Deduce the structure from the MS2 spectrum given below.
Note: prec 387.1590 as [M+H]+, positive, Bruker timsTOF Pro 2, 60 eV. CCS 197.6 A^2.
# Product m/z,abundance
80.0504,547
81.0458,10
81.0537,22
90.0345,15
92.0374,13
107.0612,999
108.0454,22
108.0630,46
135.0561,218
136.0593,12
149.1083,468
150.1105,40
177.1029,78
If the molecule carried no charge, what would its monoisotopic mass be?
386.1510
Any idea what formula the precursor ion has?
C20H24ClN4O2+
Fragmentation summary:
177.1029 C10H13N2O+, 135.0561 C7H7N2O+, 107.0612 C6H7N2+
What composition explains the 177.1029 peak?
C10H13N2O+
Which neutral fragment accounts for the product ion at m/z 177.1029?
C10H11ClN2O
Give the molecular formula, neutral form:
C20H23ClN4O2
rdbe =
11
Detected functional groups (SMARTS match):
amide; lactam; benzene ring; pyrazole; aryl chloride
Structure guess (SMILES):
CCCn1ncc(C(=O)NC2CCN(c3ccc(Cl)cc3)C2=O)c1C1CC1
